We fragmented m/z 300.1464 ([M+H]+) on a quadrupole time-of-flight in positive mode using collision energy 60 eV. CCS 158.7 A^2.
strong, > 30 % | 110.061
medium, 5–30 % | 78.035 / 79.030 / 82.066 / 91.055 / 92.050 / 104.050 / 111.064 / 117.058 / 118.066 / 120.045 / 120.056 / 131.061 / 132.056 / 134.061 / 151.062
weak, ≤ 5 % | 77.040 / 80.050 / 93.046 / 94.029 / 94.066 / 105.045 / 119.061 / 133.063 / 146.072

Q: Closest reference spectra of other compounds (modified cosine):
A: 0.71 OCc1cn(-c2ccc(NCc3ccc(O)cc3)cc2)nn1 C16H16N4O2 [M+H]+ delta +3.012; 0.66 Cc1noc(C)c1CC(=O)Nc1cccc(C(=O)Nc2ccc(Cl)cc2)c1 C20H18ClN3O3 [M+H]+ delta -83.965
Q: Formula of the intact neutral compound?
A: C15H17N5O2
Q: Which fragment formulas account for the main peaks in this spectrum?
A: 120.056 C6H6N3+, 118.066 C8H8N+, 110.061 C6H8NO+
Q: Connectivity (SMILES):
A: Cc1ncccc1OC1CCN(c2ccc(C(N)=O)nn2)C1
